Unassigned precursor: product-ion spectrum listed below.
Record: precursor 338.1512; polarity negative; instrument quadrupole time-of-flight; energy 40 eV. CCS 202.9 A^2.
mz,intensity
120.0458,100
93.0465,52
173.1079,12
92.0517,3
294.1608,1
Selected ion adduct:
[M-H]-
Predicted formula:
C19H21N3O3
Structure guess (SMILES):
O=C(O)c1ccc(C(=O)NCC2CCN(c3ccncc3)CC2)cc1
Name:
4-({[1-(pyridin-4-yl)piperidin-4-yl]methyl}carbamoyl)benzoic acid
